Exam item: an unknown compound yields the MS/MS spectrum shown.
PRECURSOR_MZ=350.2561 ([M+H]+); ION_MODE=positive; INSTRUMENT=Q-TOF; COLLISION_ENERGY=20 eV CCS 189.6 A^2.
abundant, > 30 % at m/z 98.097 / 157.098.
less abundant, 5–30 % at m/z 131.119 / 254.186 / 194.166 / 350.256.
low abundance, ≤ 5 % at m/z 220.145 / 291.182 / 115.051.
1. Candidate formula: C18H31N5O2
2. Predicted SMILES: Cc1n[nH]c(C)c1C1CCCCCN1C(=O)NCCC(=O)NC(C)C
